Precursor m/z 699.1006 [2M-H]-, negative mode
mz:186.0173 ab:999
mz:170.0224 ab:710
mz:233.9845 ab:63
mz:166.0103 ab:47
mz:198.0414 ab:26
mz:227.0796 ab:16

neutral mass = 350.0548
formula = C13H13F3N2O4S
fragments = 170.0224 C8H3F3N-
smiles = c1cc(S(=O)(=O)N(CCC)CC(=O)O)c(C#N)cc1C(F)(F)F
instrument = Bruker timsTOF Pro 2
collision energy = 60 eV
ccs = 235.2
